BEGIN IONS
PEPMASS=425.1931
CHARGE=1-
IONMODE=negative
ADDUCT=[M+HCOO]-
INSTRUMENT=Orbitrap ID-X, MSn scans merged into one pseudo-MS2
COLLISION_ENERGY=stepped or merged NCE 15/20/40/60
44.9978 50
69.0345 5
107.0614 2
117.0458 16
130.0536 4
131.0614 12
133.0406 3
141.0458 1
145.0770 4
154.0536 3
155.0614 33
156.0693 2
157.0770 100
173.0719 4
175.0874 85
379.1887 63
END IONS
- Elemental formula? C20H24N6O2
- Report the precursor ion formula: C21H25N6O4-
- Unsaturation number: 12
- Functional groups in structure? lactam; urea; benzene ring; piperidine; pyrimidine
- SMILES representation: c1(N2CCCC(NC(=O)Nc3ccccc3N3CCCC3=O)C2)ncccn1
